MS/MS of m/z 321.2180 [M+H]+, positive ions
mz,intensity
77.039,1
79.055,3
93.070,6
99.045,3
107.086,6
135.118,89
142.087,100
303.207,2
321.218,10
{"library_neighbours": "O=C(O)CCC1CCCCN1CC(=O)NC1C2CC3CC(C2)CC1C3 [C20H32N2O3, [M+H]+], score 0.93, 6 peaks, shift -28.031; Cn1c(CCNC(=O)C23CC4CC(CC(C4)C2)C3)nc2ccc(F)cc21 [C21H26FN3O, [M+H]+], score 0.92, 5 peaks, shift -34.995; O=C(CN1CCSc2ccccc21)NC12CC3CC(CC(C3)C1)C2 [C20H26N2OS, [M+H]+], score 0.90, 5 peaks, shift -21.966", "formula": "C18H28N2O3", "precursor_ion": "C18H29N2O3+", "groups": "carboxylic acid, amide, tertiary amine, piperidine", "smiles": "O=C(CN1CCC(C(=O)O)CC1)NC1C2CC3CC(C2)CC1C3", "name": "1-{[(adamantan-2-yl)carbamoyl]methyl}piperidine-4-carboxylic acid", "instrument": "Bruker timsTOF Pro 2", "collision_energy": "40 eV", "ccs": "187.2"}
